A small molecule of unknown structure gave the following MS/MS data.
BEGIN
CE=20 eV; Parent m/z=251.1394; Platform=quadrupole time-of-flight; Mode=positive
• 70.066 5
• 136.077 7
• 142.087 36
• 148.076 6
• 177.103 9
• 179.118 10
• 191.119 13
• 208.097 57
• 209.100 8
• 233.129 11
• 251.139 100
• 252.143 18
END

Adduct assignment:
[M+H]+
Write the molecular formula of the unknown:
C13H18N2O3
Can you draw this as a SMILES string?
COCC(=O)N1CCN(c2ccccc2O)CC1
